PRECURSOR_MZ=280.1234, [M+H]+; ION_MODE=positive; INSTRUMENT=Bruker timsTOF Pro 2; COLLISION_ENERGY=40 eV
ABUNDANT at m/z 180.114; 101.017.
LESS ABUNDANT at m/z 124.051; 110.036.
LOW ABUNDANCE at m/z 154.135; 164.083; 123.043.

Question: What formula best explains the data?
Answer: C12H17N5OS
Question: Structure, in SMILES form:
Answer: O=C(Nc1cc(CC(C)(C)C)[nH]n1)Nc1nccs1
Question: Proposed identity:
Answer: 3-[5-(2,2-dimethylpropyl)-1H-pyrazol-3-yl]-1-(1,3-thiazol-2-yl)urea
